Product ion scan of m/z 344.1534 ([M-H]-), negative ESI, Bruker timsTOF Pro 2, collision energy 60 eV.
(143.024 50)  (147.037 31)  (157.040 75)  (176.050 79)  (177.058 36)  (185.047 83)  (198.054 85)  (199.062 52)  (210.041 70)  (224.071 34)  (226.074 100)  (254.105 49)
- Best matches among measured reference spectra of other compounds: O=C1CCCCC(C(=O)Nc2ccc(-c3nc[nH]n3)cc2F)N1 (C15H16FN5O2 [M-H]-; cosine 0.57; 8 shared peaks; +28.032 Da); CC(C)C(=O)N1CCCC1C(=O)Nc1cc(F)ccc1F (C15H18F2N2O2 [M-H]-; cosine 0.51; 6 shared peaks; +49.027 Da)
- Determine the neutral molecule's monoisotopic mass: 345.1601
- Formula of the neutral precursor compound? C17H20FN5O2
- Key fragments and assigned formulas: 254.105 C13H12N5O-, 210.041 C10H4N5O-, 199.062 C10H7N4O-, 185.047 C9H5N4O-, 177.058 C8H6FN4-, 147.037 C8H4FN2-
- Elucidated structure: C(C)CC(=O)N1CCCC1C(=O)Nc1ccc(-c2nc[nH]n2)cc1F
- Name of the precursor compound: 1-butanoyl-N-[2-fluoro-4-(1H-1,2,4-triazol-3-yl)phenyl]pyrrolidine-2-carboxamide
